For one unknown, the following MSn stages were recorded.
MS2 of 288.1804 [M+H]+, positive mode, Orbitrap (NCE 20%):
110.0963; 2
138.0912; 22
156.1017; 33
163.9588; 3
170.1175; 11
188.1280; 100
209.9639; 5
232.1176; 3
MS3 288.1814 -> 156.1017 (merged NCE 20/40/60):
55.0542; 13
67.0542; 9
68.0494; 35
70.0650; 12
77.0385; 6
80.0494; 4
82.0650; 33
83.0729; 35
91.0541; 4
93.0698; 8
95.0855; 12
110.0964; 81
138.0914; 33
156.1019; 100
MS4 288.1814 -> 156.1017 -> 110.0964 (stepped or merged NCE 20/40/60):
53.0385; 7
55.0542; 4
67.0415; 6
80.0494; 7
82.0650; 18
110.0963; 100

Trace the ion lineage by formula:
C14H26NO5+ -(C6H12O3)-> C8H14NO2+ -(CH2O2)-> C7H12N+
Formula: C14H25NO5
Smiles: COC(C(C)C(=O)O)C1CCCN1C(=O)OC(C)(C)C
